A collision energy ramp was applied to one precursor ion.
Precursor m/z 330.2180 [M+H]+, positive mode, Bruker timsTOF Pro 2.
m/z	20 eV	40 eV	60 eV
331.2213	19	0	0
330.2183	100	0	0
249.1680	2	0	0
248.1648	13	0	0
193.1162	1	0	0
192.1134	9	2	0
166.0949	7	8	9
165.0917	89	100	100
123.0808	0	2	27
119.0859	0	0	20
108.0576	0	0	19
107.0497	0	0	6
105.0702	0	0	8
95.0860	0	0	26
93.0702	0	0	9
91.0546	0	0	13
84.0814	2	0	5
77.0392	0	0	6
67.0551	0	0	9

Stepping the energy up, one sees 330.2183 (C19H28N3O2+) lose its lead to 165.0917 (C10H13O2+).
FRAGMENTS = 248.1648 C15H22NO2+; 165.0917 C10H13O2+; 123.0808 C8H11O+; 119.0859 C9H11+; 95.0860 C7H11+; 91.0546 C7H7+
FORMULA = C19H27N3O2
SMILES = Cc1cnn(C2CCCN(C(=O)c3cc(C(C)(C)C)oc3C)C2)c1
